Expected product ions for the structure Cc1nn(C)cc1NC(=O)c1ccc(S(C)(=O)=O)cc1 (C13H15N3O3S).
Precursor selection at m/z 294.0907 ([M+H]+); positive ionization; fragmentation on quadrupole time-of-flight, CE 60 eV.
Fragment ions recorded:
65.0384 17
75.0221 3 C6H3+
76.0305 51 C6H4+
78.0467 4 C6H6+
91.0540 3
92.0257 17 C4H2N3+
93.0335 50
95.0595 4 C5H7N2+
104.0258 100 C5H2N3+
117.0571 3
121.0289 59
131.0618 4
155.0598 3
183.0110 3 C8H7O3S+
197.0942 3
215.1035 3 C12H13N3O+
